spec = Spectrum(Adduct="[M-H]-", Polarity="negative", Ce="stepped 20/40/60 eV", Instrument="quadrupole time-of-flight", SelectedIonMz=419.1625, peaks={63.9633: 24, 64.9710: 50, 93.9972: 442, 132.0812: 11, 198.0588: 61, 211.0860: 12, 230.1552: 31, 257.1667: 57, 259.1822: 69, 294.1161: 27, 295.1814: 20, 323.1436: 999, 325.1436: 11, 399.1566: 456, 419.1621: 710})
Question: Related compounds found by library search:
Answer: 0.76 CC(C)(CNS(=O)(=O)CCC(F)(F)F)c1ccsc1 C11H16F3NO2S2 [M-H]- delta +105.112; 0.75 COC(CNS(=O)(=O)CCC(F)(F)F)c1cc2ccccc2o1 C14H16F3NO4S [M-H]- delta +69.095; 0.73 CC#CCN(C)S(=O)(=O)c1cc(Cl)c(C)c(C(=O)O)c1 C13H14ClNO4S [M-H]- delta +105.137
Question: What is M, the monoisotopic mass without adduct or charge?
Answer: 420.1694
Question: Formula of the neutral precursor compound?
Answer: C19H27F3N2O3S
Question: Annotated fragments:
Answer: 399.1566 C19H25F2N2O3S-; 323.1436 C16H23N2O3S-; 93.9972 CH4NO2S-
Question: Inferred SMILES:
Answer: CNS(=O)(=O)c1cc(C(=O)N(CCC(F)(F)F)C2CCCCC2)cc(C)c1C
